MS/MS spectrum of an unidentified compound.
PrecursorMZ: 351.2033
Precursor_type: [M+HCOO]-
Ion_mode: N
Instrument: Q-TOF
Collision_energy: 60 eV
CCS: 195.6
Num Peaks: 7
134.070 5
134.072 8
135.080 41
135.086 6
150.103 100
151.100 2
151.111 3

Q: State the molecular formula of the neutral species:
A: C16H26N4O2
Q: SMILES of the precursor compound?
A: CC(NC(=O)Nc1cnc(C(C)(C)C)nc1)C1CCOCC1
